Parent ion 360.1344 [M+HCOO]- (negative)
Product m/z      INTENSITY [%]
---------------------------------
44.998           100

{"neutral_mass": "315.1365", "formula": "C12H21N5O3S", "groups": "sulfonamide, urea, piperidine, pyrazole", "smiles": "O=S(=O)(c1cnn(C)c1)N1CCC(NC(=O)NCC)CC1", "instrument": "Orbitrap ID-X", "collision_energy": "NCE 60"}
